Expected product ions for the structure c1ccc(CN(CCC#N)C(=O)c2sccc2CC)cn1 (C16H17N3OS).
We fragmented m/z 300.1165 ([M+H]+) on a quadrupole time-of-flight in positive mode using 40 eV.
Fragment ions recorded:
139.022 / 100 C7H7OS+
92.049 / 37 C6H6N+
111.026 / 13 C6H7S+
97.010 / 6 C5H5S+
94.065 / 4 C6H8N+
77.039 / 4 C6H5+
65.038 / 2
121.011 / 2 C7H5S+
